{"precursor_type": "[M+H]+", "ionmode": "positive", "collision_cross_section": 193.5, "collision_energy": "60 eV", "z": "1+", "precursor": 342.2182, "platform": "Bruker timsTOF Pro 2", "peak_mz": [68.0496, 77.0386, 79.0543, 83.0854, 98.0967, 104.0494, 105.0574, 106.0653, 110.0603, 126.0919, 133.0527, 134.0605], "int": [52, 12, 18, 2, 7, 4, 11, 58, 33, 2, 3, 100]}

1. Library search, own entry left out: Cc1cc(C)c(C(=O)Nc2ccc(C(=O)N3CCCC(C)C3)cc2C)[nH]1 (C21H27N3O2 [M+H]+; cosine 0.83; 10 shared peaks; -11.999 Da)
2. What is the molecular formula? C20H27N3O2
3. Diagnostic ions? 77.0386 = phenyl
4. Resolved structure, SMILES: Cc1cc(C(=O)N2CCCCC2C)ccc1NCc1c(C)noc1C
